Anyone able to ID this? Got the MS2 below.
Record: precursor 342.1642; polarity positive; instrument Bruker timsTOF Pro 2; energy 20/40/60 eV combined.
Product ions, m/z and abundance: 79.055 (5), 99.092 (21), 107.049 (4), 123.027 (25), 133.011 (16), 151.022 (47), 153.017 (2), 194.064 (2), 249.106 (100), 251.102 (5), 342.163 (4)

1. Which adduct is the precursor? [M+H]+
2. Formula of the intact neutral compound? C19H23N3OS
3. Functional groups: amide, tertiary amine, pyridine, piperazine, thiophene
4. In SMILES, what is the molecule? O=C(C1CC1c1ccsc1)N1CCN(CCc2ccncc2)CC1
5. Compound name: rac-1-[2-(pyridin-4-yl)ethyl]-4-[(1R,2R)-2-(thiophen-3-yl)cyclopropanecarbonyl]piperazine
